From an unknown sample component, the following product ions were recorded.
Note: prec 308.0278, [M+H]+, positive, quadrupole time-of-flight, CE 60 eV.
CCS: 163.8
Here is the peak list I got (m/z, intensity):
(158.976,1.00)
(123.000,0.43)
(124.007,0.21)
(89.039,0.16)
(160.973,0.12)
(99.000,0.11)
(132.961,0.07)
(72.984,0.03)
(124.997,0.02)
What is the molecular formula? C12H15Cl2NO2S
2D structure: c1cc(Cl)cc(CN2CCCS(=O)(=O)CC2)c1Cl
Name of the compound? 4-[(2,5-dichlorophenyl)methyl]-1lambda6,4-thiazepane-1,1-dione
